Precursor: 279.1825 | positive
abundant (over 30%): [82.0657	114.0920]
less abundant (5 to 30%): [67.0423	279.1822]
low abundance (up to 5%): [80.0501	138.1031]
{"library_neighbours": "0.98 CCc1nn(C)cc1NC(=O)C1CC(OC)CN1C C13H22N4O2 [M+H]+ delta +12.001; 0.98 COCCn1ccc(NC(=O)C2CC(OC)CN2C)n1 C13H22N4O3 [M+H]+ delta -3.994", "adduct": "[M+H]+", "candidate_formulas": "C13H27ClN2O2 (-3.2 ppm), C14H22N4O2 (+3.4 ppm), C11H26N4O2S (-8.7 ppm), C9H20F2N8 (-9.6 ppm); 9 CHNOPSFCl formulas within 10 ppm", "formula": "C14H22N4O2", "rdbe": "6", "smiles": "COC1CC(C(=O)Nc2cnc(C(C)C)nc2)N(C)C1", "instrument": "Bruker timsTOF Pro 2", "collision_energy": "stepped 20/40/60 eV", "ccs": "175.2"}
